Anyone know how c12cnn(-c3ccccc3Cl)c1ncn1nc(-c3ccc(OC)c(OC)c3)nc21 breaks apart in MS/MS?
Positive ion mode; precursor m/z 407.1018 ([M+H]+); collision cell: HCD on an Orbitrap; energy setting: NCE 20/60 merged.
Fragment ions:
152.0701 6
163.0497 2
179.0812 3
210.0775 3
271.0491 3
363.0755 5
391.0705 14
407.1012 100
